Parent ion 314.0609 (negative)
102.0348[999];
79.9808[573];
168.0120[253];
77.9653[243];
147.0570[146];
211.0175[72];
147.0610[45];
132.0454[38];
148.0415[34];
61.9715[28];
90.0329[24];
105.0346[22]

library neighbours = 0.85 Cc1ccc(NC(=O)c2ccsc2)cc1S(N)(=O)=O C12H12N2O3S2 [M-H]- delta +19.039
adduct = [M-H]-
candidate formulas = C8H19ClN5O2PS (-1.2 ppm), C15H13N3O3S (+1.3 ppm), C17H14ClNO3 (+6.2 ppm), C9H18ClN3O5S (+8.3 ppm), C12H15Cl2N5O (+8.9 ppm); 62 CHNOPSFCl formulas within 10 ppm
formula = C15H13N3O3S
fragments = 211.0175 C8H7N2O3S-; 168.0120 C7H6NO2S-; 147.0570 C8H7N2O-; 132.0454 C8H6NO-; 102.0348 C7H4N-; 79.9808 H2NO2S-; 77.9653 NO2S-
rdbe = 11
groups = amide, nitrile, sulfonamide, benzene ring
smiles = Cc1ccc(NC(=O)c2cccc(C#N)c2)cc1S(N)(=O)=O
name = 3-cyano-N-(4-methyl-3-sulfamoylphenyl)benzamide
instrument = Bruker timsTOF Pro 2
collision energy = 60 eV
ccs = 174.1
